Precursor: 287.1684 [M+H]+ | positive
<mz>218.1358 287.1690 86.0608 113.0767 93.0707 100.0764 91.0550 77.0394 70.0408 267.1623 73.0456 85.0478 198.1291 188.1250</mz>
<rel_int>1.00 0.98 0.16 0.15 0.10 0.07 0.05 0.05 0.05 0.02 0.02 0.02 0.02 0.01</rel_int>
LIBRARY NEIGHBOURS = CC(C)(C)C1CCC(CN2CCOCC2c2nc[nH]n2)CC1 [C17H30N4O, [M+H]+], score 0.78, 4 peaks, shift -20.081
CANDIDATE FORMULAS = C15H24ClFN2 (-0.3 ppm), C13H20F2N4O (+2.1 ppm), C11H25F2N2O2P (-3.7 ppm), C12H24F2O5 (+6.8 ppm); 12 CHNOPSFCl formulas within 10 ppm
FORMULA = C13H20F2N4O
PRECURSOR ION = C13H21F2N4O+
GROUPS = tertiary amine; morpholine
SMILES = FC1(F)CCC(CN2CCOCC2c2nc[nH]n2)CC1
INSTRUMENT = Bruker timsTOF Pro 2
COLLISION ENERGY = stepped 20/40/60 eV
CCS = 165.8
